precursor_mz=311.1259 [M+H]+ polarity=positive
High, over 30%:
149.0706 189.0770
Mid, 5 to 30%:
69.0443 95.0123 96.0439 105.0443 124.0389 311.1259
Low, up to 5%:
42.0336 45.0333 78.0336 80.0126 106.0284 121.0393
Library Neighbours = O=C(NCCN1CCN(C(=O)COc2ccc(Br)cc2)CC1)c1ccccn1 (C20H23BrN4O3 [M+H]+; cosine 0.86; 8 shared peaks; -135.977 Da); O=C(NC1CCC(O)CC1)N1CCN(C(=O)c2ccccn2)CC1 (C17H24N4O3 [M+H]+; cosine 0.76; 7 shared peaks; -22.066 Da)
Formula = C15H14N6O2
Precursor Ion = C15H15N6O2+
Fragments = 189.0770 C9H9N4O+, 149.0706 C8H9N2O+, 105.0443 C6H5N2+, 80.0126 C4H2NO+, 69.0443 C3H5N2+
Smiles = O=C(NCCn1nc(-n2cccn2)ccc1=O)c1ccccn1
Instrument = Orbitrap ID-X
Collision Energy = stepped or merged NCE 20/30/60
